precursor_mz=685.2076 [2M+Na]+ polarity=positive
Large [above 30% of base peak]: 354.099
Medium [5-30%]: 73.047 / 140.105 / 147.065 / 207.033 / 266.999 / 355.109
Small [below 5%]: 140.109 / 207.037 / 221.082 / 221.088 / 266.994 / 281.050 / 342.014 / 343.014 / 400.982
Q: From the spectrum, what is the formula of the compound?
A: C14H21NO6S
Q: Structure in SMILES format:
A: COCC(CCO)NS(=O)(=O)c1cccc(C(=O)OC)c1C
Q: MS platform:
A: Bruker timsTOF Pro 2
Q: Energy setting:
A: 60 eV
Q: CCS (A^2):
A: 258.5
